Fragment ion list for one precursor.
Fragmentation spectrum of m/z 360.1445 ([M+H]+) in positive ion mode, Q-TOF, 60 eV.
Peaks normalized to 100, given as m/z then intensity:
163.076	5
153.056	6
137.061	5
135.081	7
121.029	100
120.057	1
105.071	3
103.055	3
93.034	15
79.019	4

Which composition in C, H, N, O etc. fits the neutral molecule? C19H21NO6
Which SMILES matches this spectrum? COC(=O)c1cc(CNC(=O)C2COc3cc(OC)ccc3C2)oc1C
